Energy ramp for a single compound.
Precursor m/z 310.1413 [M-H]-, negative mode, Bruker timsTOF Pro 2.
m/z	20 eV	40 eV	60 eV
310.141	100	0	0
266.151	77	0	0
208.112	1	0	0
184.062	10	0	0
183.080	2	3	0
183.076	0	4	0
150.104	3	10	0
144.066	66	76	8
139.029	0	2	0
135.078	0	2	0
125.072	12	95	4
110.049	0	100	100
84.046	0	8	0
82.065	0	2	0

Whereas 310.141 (C14H20N3O5-) is the most intense fragment under gentle conditions, 110.049 (C5H6N2O-) prevails under harsh ones.
1. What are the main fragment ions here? 266.151 C13H20N3O3-, 150.104 C8H12N3-, 144.066 C6H10NO3-, 125.072 C6H9N2O-, 110.049 C5H6N2O-
2. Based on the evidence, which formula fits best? C14H21N3O5
3. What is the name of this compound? 2-(4-{2-[(1,3,5-trimethyl-1H-pyrazol-4-yl)oxy]acetyl}morpholin-3-yl)acetic acid
4. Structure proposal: Cc1nn(C)c(C)c1OCC(=O)N1CCOCC1CC(=O)O
